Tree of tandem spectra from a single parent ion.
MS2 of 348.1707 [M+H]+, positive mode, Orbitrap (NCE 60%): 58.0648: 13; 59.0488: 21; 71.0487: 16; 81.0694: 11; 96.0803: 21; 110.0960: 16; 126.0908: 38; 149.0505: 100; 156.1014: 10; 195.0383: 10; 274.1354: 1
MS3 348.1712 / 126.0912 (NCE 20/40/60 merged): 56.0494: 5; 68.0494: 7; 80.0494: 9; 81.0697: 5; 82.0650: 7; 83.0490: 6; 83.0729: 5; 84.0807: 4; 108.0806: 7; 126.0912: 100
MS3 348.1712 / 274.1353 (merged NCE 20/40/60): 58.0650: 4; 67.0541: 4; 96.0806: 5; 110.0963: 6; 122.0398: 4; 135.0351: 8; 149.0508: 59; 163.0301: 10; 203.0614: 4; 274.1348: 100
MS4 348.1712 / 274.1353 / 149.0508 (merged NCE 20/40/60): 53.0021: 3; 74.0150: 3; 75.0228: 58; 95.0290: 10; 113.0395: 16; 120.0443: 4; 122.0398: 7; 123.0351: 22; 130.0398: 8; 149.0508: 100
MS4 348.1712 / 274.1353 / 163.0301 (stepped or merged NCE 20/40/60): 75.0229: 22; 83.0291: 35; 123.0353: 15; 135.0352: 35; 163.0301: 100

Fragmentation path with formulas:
C18H23FN3O3+, minus C11H11FN2O2 gives C7H12NO+
C18H23FN3O3+, minus C3H6O2 gives C15H17FN3O+, minus C7H11NO gives C8H6FN2+
C18H23FN3O3+, minus C3H6O2 gives C15H17FN3O+, minus C7H13N gives C8H4FN2O+
1. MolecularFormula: C18H22FN3O3
2. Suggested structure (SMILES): CCOCC(=O)N1CCCC(Cc2nc(-c3ccccc3F)no2)C1
